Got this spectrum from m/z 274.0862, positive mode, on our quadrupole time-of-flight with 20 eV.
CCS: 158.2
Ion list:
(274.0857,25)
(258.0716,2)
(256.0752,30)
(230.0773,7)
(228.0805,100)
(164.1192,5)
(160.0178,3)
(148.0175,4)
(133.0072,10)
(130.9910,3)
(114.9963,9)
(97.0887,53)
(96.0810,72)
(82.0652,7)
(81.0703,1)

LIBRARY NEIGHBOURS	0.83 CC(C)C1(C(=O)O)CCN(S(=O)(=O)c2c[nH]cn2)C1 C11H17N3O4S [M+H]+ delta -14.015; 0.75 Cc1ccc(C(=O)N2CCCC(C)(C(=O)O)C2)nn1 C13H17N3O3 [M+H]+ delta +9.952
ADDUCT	[M+H]+
NEUTRAL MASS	273.0783
FORMULA	C10H15N3O4S
FRAGMENTS	228.0805 C9H14N3O2S+, 97.0887 C6H11N+, 96.0810 C6H10N+
NEUTRAL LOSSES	CH2O2 (formic acid (or H2O + CO)) to 228.0805
RDBE	5
GROUPS	carboxylic acid, sulfonamide, pyrrolidine, imidazole
SMILES	CCC1(C(=O)O)CCN(S(=O)(=O)c2cnc[nH]2)C1
